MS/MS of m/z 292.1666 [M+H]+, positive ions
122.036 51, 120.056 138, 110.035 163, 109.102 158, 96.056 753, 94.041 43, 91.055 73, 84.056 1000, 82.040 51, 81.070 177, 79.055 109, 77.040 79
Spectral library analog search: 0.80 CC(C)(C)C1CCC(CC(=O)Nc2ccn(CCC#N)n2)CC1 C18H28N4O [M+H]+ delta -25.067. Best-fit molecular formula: C15H21N3O3. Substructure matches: carboxylic acid, amide, pyrazole. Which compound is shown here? 3-(3-{4-methylbicyclo[4.1.0]heptane-3-amido}-1H-pyrazol-1-yl)propanoic acid. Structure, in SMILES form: C(CC(=O)O)n1ccc(NC(=O)C2CC3CC3CC2C)n1. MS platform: Bruker timsTOF Pro 2. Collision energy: 60 eV. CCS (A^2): 172.4.
